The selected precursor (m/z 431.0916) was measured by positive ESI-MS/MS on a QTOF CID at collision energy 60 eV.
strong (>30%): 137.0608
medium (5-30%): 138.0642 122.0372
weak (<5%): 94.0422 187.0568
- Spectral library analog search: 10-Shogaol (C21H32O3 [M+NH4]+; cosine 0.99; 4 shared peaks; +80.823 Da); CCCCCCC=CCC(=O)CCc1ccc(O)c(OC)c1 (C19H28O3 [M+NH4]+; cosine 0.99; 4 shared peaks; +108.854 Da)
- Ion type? [M+H]+
- Possible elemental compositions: C15H21F3N2O5S2 (-0.2 ppm), C23H15ClN4O3 (+2.5 ppm), C18H20F2N2O4S2 (+2.5 ppm), C15H24ClF5O2S2 (+3.9 ppm), C18H12F6N4O2 (-4.9 ppm); 317 CHNOPSFCl formulas within 10 ppm
- Composition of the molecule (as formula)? C18H20F2N2O4S2
- What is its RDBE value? 9
- Please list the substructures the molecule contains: methoxy; sulfonamide; thioether; benzene ring; pyridine; pyrrolidine
- Structural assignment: COc1cc(CSc2ccc(S(=O)(=O)N3CCCC3)cn2)ccc1OC(F)F
